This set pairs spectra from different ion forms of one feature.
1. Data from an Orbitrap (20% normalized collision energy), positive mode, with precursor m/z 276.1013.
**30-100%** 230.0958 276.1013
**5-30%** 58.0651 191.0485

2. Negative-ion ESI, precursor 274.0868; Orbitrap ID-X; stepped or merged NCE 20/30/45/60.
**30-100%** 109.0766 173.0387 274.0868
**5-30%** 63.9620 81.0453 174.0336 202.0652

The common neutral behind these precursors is 275.0940 from 276.1013 as [M+H]+; 275.0941 from 274.0868 as [M-H]-.
formula: C10H17N3O4S
fragments: from the [M-H]- precursor, 202.0652 C7H12N3O2S-; 173.0387 C6H9N2O2S-; 109.0766 C6H9N2-; 81.0453 C4H5N2-; 63.9620 O2S-
smiles: c1(C)nc(S(=O)(=O)N(C)C(C)C(=O)O)cn1CC
name: (2S)-2-(N-methyl-1-ethyl-2-methyl-1H-imidazole-4-sulfonamido)propanoic acid
